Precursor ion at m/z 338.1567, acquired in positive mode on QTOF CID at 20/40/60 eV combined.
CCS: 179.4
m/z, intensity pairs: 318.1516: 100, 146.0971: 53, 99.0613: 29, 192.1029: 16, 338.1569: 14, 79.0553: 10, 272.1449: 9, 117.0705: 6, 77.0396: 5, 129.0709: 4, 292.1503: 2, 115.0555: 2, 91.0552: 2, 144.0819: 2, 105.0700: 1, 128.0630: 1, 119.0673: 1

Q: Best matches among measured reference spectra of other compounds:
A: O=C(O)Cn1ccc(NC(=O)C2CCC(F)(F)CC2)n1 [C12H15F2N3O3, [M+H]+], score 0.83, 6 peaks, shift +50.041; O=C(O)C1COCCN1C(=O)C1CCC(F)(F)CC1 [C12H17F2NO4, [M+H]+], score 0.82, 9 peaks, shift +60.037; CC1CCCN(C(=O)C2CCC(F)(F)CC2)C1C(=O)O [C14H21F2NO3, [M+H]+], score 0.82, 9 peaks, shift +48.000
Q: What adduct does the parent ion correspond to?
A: [M+H]+
Q: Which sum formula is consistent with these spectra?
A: C18H21F2NO3
Q: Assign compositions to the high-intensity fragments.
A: 318.1516 C18H21FNO3+, 272.1449 C17H19FNO+, 129.0709 C7H10FO+, 99.0613 C6H8F+
Q: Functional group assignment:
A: carboxylic acid, amide, benzene ring, pyrrolidine
Q: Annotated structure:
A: c1cccc(C2(C(=O)O)CCN(C(=O)C3CCC(F)(F)CC3)C2)c1
